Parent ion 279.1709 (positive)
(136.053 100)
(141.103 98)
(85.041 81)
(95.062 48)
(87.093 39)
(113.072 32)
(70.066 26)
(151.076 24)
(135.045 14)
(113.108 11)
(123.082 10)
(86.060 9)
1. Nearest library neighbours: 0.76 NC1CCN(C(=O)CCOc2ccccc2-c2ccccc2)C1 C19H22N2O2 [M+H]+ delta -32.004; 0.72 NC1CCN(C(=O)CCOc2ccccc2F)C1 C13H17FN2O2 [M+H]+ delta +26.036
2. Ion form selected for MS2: [M+H]+
3. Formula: C15H22N2O3
4. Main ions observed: 151.076 C9H11O2+, 141.103 C7H13N2O+, 136.053 C8H8O2+, 113.072 C5H9N2O+, 95.062 C5H7N2+, 87.093 C4H11N2+, 85.041 C3H5N2O+, 70.066 C4H8N+
5. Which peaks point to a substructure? 70.066 = pyrrolinium (proline/pyrrolidine immonium)
6. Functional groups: amide, methoxy, primary amine, benzene ring, pyrrolidine
7. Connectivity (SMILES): c1(OC)cc(C)ccc1OCCC(=O)N1CCC(N)C1
8. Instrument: Bruker timsTOF Pro 2
9. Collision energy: 40 eV
10. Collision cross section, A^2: 167.5
